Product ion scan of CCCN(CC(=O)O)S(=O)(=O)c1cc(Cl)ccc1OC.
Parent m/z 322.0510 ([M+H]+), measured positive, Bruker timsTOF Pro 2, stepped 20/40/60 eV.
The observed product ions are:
mass  Rel. Int.  assignment
72.081  4.4  C4H10N+
74.016  3.4  C6H2+
75.023  9.0  C6H3+
77.039  20.1  C6H5+
93.034  3.4  C6H5O+
111.000  71.3  C6H4Cl+
113.016  21.3  C6H6Cl+
125.987  13.6
129.010  4.3  C6H6ClO+
139.006  5.0
141.011  5.6  C7H6ClO+
152.038  3.8  C4H10NO3S+
157.006  9.9
204.973  75.4  C7H6ClO3S+
233.999  5.2  C8H9ClNO3S+
276.046  100.0  C11H15ClNO3S+
CCS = 161.9
